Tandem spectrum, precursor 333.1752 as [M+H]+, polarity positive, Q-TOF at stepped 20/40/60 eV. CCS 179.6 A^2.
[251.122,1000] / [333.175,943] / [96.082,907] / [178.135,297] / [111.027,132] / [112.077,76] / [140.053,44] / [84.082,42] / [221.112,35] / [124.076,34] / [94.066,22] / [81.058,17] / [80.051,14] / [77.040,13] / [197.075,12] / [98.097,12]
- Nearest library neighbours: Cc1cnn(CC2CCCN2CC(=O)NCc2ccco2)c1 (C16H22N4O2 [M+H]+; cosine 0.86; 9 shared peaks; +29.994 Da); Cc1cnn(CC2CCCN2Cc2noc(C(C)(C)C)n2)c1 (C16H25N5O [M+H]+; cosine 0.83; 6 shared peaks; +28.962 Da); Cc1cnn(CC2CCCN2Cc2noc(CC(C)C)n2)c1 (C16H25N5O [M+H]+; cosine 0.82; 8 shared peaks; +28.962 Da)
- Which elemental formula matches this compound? C17H24N4OS
- Does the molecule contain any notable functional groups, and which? amide, tertiary amine, pyrrolidine, thiophene, pyrazole
- SMILES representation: c1cscc1CCNC(=O)CN1CCCC1Cn1cc(C)cn1
